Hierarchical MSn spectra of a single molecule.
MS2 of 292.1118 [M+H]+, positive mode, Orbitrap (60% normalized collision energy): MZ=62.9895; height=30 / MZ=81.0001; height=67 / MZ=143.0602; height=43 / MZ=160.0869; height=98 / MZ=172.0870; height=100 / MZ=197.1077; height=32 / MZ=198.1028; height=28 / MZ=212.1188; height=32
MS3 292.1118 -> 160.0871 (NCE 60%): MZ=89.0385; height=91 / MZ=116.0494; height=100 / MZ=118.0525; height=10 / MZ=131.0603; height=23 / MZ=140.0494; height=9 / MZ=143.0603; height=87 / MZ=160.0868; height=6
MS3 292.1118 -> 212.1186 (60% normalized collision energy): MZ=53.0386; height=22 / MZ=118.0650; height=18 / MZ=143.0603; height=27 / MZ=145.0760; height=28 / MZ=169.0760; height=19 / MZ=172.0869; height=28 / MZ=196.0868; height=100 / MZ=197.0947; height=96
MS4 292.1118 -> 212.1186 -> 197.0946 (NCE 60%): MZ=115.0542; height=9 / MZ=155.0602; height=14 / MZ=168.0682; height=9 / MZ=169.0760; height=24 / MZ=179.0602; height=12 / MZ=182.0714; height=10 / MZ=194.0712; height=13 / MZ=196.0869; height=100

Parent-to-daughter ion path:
C14H18N3O2S+ -(C5H8O2S)-> C9H10N3+
C14H18N3O2S+ -(CH4O2S)-> C13H14N3+ -(CH3)-> C12H11N3+
1. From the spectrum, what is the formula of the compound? C14H17N3O2S
2. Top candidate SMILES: Cc1ccc2ncnc(NCC3(S(C)(=O)=O)CC3)c2c1
